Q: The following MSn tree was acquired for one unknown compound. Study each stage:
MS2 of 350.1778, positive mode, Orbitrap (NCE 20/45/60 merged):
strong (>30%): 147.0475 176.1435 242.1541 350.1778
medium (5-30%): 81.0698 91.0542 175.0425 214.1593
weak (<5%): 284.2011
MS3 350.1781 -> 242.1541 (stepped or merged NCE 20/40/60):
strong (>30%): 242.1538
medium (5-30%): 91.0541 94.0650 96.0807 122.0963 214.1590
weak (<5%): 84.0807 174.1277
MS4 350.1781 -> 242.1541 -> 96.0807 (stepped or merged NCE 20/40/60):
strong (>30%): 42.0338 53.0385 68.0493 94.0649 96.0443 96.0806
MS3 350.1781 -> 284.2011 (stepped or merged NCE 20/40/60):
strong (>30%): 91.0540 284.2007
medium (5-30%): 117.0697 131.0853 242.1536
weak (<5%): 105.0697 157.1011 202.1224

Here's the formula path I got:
C19H28NO3S+ -(C3H8O2S)-> C16H20NO+ -(C10H10O)-> C6H10N+
C19H28NO3S+ -(H2O2S)-> C19H26NO+
{"adduct": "[M+H]+", "formula": "C19H27NO3S", "name": "3-[2-(4-benzylpiperidin-1-yl)-2-oxoethyl]-1lambda6-thiane-1,1-dione", "smiles": "O=C(CC1CCCS(=O)(=O)C1)N1CCC(Cc2ccccc2)CC1"}
